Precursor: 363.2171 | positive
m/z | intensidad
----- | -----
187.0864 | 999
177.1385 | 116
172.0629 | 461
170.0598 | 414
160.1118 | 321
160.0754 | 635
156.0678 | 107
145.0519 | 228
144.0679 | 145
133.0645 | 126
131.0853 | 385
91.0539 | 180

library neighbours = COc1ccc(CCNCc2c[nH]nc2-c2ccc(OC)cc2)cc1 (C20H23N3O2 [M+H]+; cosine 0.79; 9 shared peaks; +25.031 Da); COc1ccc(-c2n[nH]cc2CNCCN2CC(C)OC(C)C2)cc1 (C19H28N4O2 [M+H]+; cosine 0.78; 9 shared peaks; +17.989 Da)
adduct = [M+H]+
candidate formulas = C18H31FO6 (-1.8 ppm), C22H26N4O (-2.3 ppm), C11H28F2N6O5 (+2.5 ppm), C16H31ClF4N2 (-3.8 ppm); 18 CHNOPSFCl formulas within 5 ppm
formula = C22H26N4O
precursor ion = C22H27N4O+
fragments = 187.0864 C11H11N2O+; 172.0629 C10H8N2O+; 170.0598 C11H8NO+; 160.1118 C11H14N+; 131.0853 C10H11+
groups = methoxy; primary amine; tertiary amine; benzene ring; pyrrolidine; pyrazole
smiles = COc1ccc(-c2[nH]ncc2CN2CC(CN)C(c3ccccc3)C2)cc1
instrument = Orbitrap ID-X
collision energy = NCE 60%
